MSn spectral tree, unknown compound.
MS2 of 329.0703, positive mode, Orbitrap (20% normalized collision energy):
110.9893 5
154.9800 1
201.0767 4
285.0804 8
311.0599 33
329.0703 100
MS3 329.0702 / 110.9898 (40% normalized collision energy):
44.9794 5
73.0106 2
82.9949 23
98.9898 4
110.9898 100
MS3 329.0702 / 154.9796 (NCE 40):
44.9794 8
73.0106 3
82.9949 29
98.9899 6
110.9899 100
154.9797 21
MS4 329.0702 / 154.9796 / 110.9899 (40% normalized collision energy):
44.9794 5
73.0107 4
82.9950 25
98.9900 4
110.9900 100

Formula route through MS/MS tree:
C15H13N4O3S+, minus C10H10N4O2 gives C5H3OS+
C15H13N4O3S+, minus C9H10N4 gives C6H3O3S+, minus CO2 gives C5H3OS+
Adduct	[M+H]+
Formula	C15H12N4O3S
Smiles	Cc1nc(-c2cccc(NC(=O)c3ccc(C(=O)O)s3)c2)n[nH]1
Name	5-{[3-(5-methyl-1H-1,2,4-triazol-3-yl)phenyl]carbamoyl}thiophene-2-carboxylic acid
